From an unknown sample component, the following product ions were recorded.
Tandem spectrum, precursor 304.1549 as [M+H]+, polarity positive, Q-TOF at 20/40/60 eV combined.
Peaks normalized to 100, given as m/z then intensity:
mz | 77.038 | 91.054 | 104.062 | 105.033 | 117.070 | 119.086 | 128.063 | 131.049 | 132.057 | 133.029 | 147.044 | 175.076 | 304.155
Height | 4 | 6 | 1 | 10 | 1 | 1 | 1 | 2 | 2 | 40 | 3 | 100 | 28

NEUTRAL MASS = 303.1471
FRAGMENTS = 175.076 C11H11O2+; 133.029 C8H5O2+; 105.033 C7H5O+
FORMULA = C17H21NO4
SMILES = CC1(C)COc2c(C(=O)N3CCC(C(=O)O)CC3)cccc21
